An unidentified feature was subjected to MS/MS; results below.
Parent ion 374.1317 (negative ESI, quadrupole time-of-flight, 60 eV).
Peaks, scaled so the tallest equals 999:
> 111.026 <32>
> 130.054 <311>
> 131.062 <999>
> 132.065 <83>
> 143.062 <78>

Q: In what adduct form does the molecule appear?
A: [M-H]-
Q: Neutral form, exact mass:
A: 375.1383
Q: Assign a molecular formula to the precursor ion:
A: C22H17FN3O2-
Q: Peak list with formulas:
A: 143.062 C9H7N2-; 131.062 C8H7N2-; 111.026 C6H4FO-
Q: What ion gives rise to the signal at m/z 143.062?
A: C9H7N2-
Q: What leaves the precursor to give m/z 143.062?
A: C13H10FNO2
Q: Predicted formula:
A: C22H18FN3O2
Q: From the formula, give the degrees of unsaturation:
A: 15
Q: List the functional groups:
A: amide, benzene ring, imidazole, aryl fluoride
Q: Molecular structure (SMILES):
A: O=C(NCCc1nc2ccccc2[nH]1)c1ccc(Oc2ccc(F)cc2)cc1
Q: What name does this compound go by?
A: N-[2-(1H-1,3-benzodiazol-2-yl)ethyl]-4-(4-fluorophenoxy)benzamide
